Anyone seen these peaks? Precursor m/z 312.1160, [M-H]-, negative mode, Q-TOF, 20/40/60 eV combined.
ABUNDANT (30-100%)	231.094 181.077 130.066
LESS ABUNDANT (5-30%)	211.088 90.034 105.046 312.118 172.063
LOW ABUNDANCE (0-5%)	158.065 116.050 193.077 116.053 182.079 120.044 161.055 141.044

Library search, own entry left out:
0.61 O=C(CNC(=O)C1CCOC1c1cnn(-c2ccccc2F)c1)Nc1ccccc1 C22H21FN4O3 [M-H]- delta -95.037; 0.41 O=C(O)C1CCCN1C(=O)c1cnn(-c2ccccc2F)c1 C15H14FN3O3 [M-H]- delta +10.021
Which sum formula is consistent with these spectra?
C17H16FN3O2
Formula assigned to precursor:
C17H15FN3O2-
Fragment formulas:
105.046 C6H5N2-
Which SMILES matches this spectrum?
C#CCNC(=O)C1CCOC1c1cnn(-c2ccccc2F)c1
